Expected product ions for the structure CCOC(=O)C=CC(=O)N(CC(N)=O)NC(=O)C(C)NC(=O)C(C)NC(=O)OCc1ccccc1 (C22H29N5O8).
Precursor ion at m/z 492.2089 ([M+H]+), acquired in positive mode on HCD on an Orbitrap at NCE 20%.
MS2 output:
91.054 100 C7H7+
134.096 29 C9H12N+
199.072 23 C8H11N2O4+
277.119 22 C14H17N2O4+
206.082 11 C11H12NO3+
303.146 10 C15H19N4O3+
135.092 9
475.182 8 C22H27N4O8+
115.086 4 C5H11N2O+
143.082 4 C6H11N2O2+
249.124 4 C13H17N2O3+
341.146 4 C14H21N4O6+
44.049 4 C2H6N+
127.039 4 C6H7O3+
306.145 3 C15H20N3O4+
205.134 3 C12H17N2O+
